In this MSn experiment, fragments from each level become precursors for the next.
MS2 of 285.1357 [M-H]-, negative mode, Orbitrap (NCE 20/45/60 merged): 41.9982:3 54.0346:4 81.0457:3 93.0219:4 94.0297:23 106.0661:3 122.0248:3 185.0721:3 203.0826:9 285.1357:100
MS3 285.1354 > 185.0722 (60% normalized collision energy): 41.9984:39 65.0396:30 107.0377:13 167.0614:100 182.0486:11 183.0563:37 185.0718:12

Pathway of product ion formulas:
C15H17N4O2- -(C4H8N2O)-> C11H9N2O-
Formula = C15H18N4O2
Smiles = Cn1nccc1C1CCCCN1C(=O)c1ccc[nH]c1=O
